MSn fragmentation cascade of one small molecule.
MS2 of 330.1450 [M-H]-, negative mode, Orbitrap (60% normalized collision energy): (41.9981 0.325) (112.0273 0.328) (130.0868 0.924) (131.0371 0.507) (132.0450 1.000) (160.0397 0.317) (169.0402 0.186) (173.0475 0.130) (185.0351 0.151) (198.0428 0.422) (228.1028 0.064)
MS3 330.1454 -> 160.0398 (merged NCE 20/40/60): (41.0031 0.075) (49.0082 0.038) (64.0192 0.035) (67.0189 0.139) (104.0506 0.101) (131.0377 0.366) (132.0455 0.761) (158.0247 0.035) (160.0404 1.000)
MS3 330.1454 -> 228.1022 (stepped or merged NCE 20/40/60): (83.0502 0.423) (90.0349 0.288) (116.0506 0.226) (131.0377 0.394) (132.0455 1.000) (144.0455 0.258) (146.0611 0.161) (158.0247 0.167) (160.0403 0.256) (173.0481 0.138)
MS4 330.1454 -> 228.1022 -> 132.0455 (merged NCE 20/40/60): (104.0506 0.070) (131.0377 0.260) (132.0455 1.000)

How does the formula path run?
C17H20N3O4- -(C8H14N2O2)-> C9H6NO2-
Formula	C17H21N3O4
Smiles	CNC(=O)C(CC(C)C)NC(=O)c1ccc(-c2ccco2)[nH]c1=O
